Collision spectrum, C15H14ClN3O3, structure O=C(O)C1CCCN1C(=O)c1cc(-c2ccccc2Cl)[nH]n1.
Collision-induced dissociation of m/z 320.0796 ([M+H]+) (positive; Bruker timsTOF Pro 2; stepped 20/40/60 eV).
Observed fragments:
mass|rel_int
205.017|100
274.075|37
150.012|28
320.081|16
149.016|10
123.000|5
223.027|4
114.047|3
